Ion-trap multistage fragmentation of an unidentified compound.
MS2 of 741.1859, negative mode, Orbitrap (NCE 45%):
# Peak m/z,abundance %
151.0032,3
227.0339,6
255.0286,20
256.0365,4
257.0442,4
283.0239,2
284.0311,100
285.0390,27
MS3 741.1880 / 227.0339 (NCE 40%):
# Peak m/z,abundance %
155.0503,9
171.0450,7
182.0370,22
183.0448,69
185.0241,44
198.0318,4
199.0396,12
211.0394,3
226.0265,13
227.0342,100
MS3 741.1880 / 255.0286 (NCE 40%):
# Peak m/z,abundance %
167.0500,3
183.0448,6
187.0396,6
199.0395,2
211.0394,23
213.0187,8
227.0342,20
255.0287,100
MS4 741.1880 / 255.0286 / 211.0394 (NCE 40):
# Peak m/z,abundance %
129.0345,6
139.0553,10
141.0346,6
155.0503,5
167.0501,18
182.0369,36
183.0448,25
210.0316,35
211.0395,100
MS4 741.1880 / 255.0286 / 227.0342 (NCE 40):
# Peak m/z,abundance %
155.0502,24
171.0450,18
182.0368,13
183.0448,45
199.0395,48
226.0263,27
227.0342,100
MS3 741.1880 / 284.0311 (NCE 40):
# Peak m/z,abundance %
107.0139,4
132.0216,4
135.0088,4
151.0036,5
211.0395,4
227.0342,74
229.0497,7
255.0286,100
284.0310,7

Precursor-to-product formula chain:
C32H37O20-, minus C18H30O15 gives C14H7O5-, minus CO2 gives C13H7O3-
C32H37O20-, minus C18H30O15 gives C14H7O5-, minus CO gives C13H7O4-
C32H37O20-, minus C17H29O14 gives C15H8O6-
Precursor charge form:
[M-H]-
Anyone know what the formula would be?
C32H38O20
SMILES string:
O=c1c(OC2OC(CO)C(O)C(OC3OC(CO)C(O)C(O)C3OC3OCC(O)C(O)C3O)C2O)c(-c2ccc(O)cc2)oc2cc(O)cc(O)c12
